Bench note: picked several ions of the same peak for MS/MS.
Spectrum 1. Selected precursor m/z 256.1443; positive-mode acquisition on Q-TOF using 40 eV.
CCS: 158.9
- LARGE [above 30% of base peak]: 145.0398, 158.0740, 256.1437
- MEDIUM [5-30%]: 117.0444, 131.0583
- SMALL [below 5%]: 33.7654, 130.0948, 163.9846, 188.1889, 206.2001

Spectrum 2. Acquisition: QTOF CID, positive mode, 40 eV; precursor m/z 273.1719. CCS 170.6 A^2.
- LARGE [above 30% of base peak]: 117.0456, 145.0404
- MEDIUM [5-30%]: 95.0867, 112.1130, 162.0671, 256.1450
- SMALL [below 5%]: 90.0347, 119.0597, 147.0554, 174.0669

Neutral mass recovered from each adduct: 272.1636 from 256.1443 as [M+H-NH3]+, 272.1646 from 273.1719 as [M+H]+.
FORMULA	C15H20N4O
FRAGMENTS	from the [M+H-NH3]+ precursor, 145.0398 C8H5N2O+, 117.0444 C7H5N2+
NAME	1-(1-{imidazo[1,2-a]pyridine-6-carbonyl}-3-methylpiperidin-2-yl)methanamine
SMILES	CC1CCCN(C(=O)c2ccc3nccn3c2)C1CN
